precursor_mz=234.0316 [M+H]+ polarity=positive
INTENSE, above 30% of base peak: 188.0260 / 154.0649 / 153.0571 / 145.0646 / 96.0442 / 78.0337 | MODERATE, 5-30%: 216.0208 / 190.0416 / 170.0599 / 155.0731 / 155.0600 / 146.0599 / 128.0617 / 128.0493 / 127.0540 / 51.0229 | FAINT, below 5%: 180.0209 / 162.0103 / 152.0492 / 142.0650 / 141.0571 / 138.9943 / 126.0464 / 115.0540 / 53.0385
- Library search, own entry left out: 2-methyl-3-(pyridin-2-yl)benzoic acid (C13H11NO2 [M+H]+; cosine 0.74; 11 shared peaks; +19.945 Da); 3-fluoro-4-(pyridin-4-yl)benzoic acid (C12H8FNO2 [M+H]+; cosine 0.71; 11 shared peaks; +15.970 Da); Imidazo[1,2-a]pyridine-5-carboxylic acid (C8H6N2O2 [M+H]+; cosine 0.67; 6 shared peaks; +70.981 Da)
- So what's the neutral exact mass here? 233.0244
- Elemental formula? C12H8ClNO2
- Any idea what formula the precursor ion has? C12H9ClNO2+
- Interpreted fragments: 190.0416 C11H9ClN+, 188.0260 C11H7ClN+, 154.0649 C11H8N+, 153.0571 C11H7N+, 78.0337 C5H4N+
- Annotation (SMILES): O=C(O)c1cc(-c2ccccn2)ccc1Cl
- Compound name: 2-chloro-5-(pyridin-2-yl)benzoic acid
- Instrument: Orbitrap ID-X
- Collision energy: 60% (normalized)
